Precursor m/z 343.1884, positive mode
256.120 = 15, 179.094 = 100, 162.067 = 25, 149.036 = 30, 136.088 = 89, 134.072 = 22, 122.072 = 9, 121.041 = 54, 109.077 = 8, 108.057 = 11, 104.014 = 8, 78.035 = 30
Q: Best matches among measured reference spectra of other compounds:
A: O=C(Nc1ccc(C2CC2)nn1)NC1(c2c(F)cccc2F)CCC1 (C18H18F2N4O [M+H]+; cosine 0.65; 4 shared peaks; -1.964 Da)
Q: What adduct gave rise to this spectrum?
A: [M+H]+
Q: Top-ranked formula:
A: C17H22N6O2
Q: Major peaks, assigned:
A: 256.120 C13H14N5O+, 179.094 C8H11N4O+, 162.067 C8H8N3O+, 149.036 C7H5N2O2+, 136.088 C7H10N3+, 134.072 C7H8N3+, 121.041 C6H5N2O+, 78.035 C5H4N+
Q: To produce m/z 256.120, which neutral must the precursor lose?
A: C4H9NO
Q: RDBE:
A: 10
Q: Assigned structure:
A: CC(C)n1cnnc1C1CCCN(C(=O)c2ccc(C(N)=O)nc2)C1
Q: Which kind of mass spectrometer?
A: Bruker timsTOF Pro 2
Q: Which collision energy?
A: 60 eV
Q: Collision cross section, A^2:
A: 187.1
